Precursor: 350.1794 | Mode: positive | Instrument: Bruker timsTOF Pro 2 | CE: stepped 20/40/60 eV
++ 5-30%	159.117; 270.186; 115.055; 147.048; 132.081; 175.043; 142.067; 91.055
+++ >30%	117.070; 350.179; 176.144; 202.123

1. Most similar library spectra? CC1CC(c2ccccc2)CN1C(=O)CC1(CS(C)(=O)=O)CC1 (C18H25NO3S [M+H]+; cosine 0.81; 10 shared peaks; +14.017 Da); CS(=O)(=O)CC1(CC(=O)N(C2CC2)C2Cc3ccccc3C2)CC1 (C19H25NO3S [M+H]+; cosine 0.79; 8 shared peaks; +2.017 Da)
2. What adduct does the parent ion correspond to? [M+H]+
3. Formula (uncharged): C19H27NO3S
4. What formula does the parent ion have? C19H28NO3S+
5. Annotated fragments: 270.186 C18H24NO+, 202.123 C13H16NO+, 176.144 C12H18N+, 159.117 C12H15+, 147.048 C6H11O2S+, 132.081 C9H10N+, 117.070 C9H9+, 115.055 C9H7+
6. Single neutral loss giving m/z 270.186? CH4O2S
7. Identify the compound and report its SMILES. CCCC1c2ccccc2CCN1C(=O)CC1(CS(C)(=O)=O)CC1
